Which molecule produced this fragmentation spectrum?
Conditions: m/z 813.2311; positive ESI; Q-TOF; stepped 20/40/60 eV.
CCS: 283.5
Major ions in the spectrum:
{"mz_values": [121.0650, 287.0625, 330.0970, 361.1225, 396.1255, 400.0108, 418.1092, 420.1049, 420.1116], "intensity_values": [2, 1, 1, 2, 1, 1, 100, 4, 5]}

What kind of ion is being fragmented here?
[2M+Na]+
Proposed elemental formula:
C22H21NO4S
Structure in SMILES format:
O=C(c1cc(OCc2ccccc2)ccc1O)N1CCOC(c2ccsc2)C1
